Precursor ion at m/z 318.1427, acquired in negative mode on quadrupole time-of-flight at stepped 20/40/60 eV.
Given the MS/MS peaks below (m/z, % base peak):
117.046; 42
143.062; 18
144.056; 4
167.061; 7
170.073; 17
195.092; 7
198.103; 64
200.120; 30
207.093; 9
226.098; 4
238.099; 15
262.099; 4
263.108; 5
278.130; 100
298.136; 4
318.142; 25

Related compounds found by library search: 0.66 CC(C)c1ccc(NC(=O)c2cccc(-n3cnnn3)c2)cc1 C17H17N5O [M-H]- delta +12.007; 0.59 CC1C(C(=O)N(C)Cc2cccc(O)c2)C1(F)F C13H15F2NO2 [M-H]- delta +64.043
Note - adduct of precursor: [M-H]-
Neutral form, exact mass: 319.1496
Assigned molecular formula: C17H19F2N3O
Precursor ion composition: C17H18F2N3O-
How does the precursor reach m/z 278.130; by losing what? F2H2
Functional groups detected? amide, benzene ring, piperidine, imidazole
Inferred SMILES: C1(C(=O)N2CCCCC2c2nc3ccccc3[nH]2)C(C)C1(F)F
